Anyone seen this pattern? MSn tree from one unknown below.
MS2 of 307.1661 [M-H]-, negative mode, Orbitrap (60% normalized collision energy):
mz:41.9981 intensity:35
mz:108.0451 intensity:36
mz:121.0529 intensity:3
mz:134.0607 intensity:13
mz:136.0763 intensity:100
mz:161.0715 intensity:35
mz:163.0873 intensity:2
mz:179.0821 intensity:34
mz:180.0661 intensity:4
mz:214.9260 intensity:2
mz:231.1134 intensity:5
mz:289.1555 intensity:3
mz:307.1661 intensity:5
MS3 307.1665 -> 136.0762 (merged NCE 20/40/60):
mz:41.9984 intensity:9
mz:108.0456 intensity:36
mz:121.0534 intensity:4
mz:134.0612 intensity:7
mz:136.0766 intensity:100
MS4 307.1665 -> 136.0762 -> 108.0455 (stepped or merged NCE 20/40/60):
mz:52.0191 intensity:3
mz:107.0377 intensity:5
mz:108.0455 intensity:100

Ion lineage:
C16H23N2O4- -(C8H13NO3)-> C8H10NO- -(C2H4)-> C6H6NO-
1. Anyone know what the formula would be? C16H24N2O4
2. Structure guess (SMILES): CCc1[nH]c(=O)c(C(=O)NC2(CCO)CCOCC2)cc1C
